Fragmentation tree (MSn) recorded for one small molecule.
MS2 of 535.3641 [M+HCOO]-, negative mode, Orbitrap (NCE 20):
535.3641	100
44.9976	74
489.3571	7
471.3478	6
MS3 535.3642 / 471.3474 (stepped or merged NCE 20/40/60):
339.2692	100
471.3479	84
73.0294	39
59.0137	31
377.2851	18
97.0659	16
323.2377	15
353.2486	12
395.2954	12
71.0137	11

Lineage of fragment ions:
C31H51O7-, minus CH4O3 gives C30H47O4-
Formula	C30H50O5
Class	Prenol lipids
Smiles	CC(CC(O)C(O)C(C)(C)O)C1=C2CC(O)C3C4(C)CCC(=O)C(C)(C)C4CCC3(C)C2(C)CC1
Name	Alisol A
